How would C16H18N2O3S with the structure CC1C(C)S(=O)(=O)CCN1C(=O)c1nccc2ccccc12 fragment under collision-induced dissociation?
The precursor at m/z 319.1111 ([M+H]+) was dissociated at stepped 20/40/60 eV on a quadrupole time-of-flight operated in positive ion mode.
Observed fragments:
77.0389, 2 "C6H5+"
101.0388, 6
128.0499, 100 "C9H6N+"
156.0450, 9 "C10H6NO+"
319.1118, 38 "C16H19N2O3S+"
Ion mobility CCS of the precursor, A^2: 166.8
